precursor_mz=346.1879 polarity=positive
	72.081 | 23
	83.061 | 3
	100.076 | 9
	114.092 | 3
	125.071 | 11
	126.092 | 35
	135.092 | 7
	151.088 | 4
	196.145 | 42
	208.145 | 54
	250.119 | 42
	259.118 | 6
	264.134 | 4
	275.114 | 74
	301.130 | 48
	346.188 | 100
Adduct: [M+H]+
Formula: C17H23N5O3
Fragments: 301.130 C15H17N4O3+; 275.114 C13H15N4O3+; 208.145 C11H18N3O+
Rdbe: 9
Name: N-{[(2S,3S)-4-ethyl-3-(1-methyl-1H-pyrazol-5-yl)morpholin-2-yl]methyl}-2-oxo-1,2-dihydropyridine-4-carboxamide
Smiles: CCN1CCOC(CNC(=O)c2cc[nH]c(=O)c2)C1c1ccnn1C
Instrument: Bruker timsTOF Pro 2
Collision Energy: 20 eV
Ccs: 185.8
